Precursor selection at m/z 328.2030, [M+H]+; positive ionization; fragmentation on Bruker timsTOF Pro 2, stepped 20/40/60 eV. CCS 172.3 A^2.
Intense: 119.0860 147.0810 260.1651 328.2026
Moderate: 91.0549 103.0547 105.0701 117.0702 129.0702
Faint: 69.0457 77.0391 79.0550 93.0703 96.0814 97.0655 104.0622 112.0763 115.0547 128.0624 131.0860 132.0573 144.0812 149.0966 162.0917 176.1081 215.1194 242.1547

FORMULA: C19H25N3O2
GROUPS: alcohol, secondary amine, benzene ring, imidazole
SMILES: OC1CC(Cn2ccnc2)CC1NCc1cccc2c1COCC2
